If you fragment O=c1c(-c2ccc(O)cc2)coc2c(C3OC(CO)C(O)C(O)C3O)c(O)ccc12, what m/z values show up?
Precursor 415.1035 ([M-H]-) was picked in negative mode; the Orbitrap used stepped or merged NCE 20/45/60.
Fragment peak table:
# S, >30%
267.066, 295.060, 415.102
# M, 5-30%
223.076, 277.050
# W, <5%
133.029, 222.068, 224.047, 237.055, 239.071, 253.050, 307.060
